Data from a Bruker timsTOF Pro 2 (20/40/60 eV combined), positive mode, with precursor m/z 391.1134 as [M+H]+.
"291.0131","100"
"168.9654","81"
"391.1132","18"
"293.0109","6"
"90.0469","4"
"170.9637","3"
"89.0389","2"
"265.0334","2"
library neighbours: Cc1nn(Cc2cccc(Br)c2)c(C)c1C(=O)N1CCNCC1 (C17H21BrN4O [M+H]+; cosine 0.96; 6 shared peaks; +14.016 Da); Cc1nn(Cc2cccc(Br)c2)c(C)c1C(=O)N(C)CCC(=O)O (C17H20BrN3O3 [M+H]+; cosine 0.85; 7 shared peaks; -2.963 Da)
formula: C18H23BrN4O
fragments: 291.0131 C13H12BrN2O+, 168.9654 C7H6Br+, 90.0469 C7H6+
groups: amide; primary amine; benzene ring; piperidine; pyrazole; aryl bromide
smiles: Cc1nn(Cc2cccc(Br)c2)c(C)c1C(=O)N1CCCC(N)C1
